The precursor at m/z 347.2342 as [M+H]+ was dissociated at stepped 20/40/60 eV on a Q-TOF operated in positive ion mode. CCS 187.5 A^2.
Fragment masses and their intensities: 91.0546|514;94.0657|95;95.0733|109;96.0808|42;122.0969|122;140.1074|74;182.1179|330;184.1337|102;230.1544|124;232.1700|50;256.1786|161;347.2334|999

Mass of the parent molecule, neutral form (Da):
346.2256
Do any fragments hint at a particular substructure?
91.0546 = benzyl/tropylium
From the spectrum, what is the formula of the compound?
C20H30N2O3
Ring/double-bond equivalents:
7
Functional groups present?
ester; methoxy; tertiary amine; benzene ring; piperidine; morpholine
Suggested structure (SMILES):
N1(C(C)C(=O)OC)CCC2(CC1)CN(Cc1ccccc1)CC(C)O2
